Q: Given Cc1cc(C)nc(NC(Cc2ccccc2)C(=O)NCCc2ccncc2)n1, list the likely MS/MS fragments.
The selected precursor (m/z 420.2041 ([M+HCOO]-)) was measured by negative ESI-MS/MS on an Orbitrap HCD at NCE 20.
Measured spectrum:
Tall (> 30 %): 44.9975
Medium (5–30 %): 269.1390 / 251.1170 / 146.0596
